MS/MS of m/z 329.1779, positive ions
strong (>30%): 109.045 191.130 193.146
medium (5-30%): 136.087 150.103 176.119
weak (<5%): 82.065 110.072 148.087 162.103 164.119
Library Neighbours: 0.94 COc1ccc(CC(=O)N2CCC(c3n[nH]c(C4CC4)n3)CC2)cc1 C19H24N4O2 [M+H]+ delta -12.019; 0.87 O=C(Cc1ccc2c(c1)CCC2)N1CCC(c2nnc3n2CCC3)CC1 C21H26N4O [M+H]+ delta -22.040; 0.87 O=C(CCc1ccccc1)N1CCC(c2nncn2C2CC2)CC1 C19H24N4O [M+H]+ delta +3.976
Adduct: [M+H]+
Neutral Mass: 328.1699
Candidate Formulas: C18H21FN4O (+2.1 ppm), C8H22F2N10S (-3.5 ppm), C14H29FO5S (-4.1 ppm), C11H18F2N10 (+6.8 ppm); 39 CHNOPSFCl formulas within 10 ppm
Formula: C18H21FN4O
Fragments: 136.087 C7H10N3+, 110.072 C5H8N3+, 109.045 C7H6F+, 82.065 C5H8N+
Smiles: O=C(Cc1ccccc1F)N1CCC(c2n[nH]c(C3CC3)n2)CC1
Instrument: Bruker timsTOF Pro 2
Collision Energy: 40 eV
Ccs: 169.9
